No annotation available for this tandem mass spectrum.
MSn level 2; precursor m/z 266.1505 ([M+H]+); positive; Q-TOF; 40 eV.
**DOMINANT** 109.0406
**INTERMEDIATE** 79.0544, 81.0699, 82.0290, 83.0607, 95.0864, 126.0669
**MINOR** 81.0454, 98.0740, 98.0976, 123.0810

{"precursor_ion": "C13H20N3O3+", "formula": "C13H19N3O3", "groups": "carboxylic acid; amide; pyrazole", "smiles": "Cn1cc(C(=O)NC2(CC(=O)O)CCCCC2)cn1", "name": "2-[1-(1-methyl-1H-pyrazole-4-amido)cyclohexyl]acetic acid"}
